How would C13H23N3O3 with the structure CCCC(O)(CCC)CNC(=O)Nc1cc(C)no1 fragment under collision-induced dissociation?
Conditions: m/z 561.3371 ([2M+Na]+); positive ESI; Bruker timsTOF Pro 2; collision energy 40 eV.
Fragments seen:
strong (>30%): 292.1629
medium (5-30%): 168.1369 251.1386
weak (<5%): 121.0379 168.1397
Collision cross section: 248.2
